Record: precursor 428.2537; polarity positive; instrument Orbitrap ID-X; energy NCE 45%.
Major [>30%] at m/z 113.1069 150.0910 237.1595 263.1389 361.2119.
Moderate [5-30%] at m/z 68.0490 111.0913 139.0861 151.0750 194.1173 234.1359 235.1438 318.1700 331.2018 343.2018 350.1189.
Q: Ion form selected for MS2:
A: [M+H]+
Q: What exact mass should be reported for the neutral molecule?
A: 427.2471
Q: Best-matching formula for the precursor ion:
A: C24H34N3O4+
Q: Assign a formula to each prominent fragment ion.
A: 361.2119 C20H29N2O4+, 263.1389 C14H19N2O3+, 237.1595 C13H21N2O2+, 150.0910 C9H12NO+, 113.1069 C6H13N2+
Q: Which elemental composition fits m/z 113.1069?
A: C6H13N2+
Q: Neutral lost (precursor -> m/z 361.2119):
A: C4H5N
Q: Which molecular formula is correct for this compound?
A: C24H33N3O4
Q: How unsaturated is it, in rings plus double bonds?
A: 10
Q: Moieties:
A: amide; methoxy; tertiary amine; benzene ring; piperazine
Q: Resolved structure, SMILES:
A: c1cccn1C1(CC(=O)N2CCN(CCOc3ccccc3OC)CC2)CCOCC1
Q: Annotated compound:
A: EiM08-39186
